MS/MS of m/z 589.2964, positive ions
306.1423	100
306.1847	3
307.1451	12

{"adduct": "[2M+Na]+", "neutral_mass": "283.1532", "formula": "C13H21N3O4", "fragments": "306.1423 C13H21N3NaO4+", "instrument": "Bruker timsTOF Pro 2", "collision_energy": "20 eV", "ccs": "223.4"}
